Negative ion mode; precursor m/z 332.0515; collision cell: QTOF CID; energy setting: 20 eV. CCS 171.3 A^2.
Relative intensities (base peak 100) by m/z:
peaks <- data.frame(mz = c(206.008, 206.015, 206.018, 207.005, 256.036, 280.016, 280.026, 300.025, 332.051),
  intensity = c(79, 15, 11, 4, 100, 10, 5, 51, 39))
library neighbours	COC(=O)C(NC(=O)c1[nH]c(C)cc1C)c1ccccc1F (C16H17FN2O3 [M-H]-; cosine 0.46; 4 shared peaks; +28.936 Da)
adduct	[M-H]-
candidate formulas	C8H18ClFN5O2PS (-1.1 ppm), C15H12FN3O3S (+1.3 ppm), C13H14F2NO5P (+3.0 ppm), C20H9F2NO2 (-4.1 ppm), C12H16FN3O3S2 (-8.8 ppm); 87 CHNOPSFCl formulas within 10 ppm
formula	C15H12FN3O3S
fragments	300.025 C14H7FN3O2S-, 256.036 C13H7FN3S-, 206.008 C10H5FNOS-
smiles	c12cccc(F)c1c(CNC(=O)c1cnc[nH]1)c(C(=O)OC)s2
